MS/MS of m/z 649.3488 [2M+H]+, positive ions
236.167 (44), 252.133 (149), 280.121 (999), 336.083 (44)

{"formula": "C17H20N6O", "precursor_ion": "C34H41N12O2+", "smiles": "CCn1cnc2c(NCc3cccc(C(=O)N(C)C)c3)ncnc21", "instrument": "Bruker timsTOF Pro 2", "collision_energy": "60 eV", "ccs": "229.7"}
